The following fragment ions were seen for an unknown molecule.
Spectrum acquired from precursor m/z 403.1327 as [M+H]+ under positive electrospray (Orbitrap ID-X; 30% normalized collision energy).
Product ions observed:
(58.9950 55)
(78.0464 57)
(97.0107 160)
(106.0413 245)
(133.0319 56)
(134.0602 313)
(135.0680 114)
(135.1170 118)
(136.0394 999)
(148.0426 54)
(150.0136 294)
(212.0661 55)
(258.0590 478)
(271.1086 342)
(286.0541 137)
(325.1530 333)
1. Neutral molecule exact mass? 402.1249
2. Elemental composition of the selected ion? C20H23N2O5S+
3. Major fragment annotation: 286.0541 C15H12NO3S+; 271.1086 C15H15N2O3+; 258.0590 C14H12NO2S+; 150.0136 C8H6OS+; 136.0394 C7H6NO2+; 134.0602 C8H8NO+; 106.0413 C7H6O+; 97.0107 C5H5S+
4. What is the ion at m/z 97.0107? C5H5S+
5. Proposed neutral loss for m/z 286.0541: C5H11NO2
6. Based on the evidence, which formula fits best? C20H22N2O5S
7. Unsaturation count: 11
8. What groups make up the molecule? ester, secondary amine, nitro, thioether, benzene ring
9. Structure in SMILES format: CCOC(=O)C1CSC(Cc2ccc(OCc3ccc([N+](=O)[O-])cc3)cc2)N1
